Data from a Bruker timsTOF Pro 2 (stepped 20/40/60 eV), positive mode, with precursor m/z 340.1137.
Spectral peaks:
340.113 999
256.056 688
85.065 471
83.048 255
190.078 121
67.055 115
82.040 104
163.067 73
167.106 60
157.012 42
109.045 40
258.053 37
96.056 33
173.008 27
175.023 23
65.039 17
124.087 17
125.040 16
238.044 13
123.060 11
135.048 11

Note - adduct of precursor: [M+H]+
Which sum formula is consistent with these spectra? C15H18FN3O3S
Give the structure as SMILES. Cc1ccc(S(=O)(=O)Nc2ccnn2C2CCCOC2)c(F)c1
